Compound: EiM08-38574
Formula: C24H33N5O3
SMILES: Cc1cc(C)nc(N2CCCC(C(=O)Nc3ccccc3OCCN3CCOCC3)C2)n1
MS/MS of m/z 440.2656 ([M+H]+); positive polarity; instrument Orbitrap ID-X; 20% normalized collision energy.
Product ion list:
# low abundance, up to 5%
326.0964
# less abundant, 5 to 30%
190.1340 [C11H16N3+]
# abundant, over 30%
440.2661 [C24H34N5O3+] / 114.0913 [C6H12NO+] / 218.1290 [C12H16N3O+]
